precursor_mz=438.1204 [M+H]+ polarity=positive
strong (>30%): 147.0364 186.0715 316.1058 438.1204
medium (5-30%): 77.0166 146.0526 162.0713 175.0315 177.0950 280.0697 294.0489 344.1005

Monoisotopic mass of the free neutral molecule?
437.1133
Candidate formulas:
C19H18F3N5O2S (-0.5 ppm), C13H28NO11PS (+2.4 ppm), C16H20ClN9O2S (-4.1 ppm), C13H23ClF3N5O4S (+4.5 ppm); 122 CHNOPSFCl formulas within 5 ppm
Formula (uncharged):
C19H18F3N5O2S
Notes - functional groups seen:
amide; thioether; benzene ring; aryl fluoride
Please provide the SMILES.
N(C(=O)c1cnc(C(F)F)cn1)c1ccc(F)c(C23COC(C)C2CSC(N)=N3)c1
Library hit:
Elenbecestat
MS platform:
Orbitrap ID-X
Collision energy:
stepped or merged NCE 20/45/60
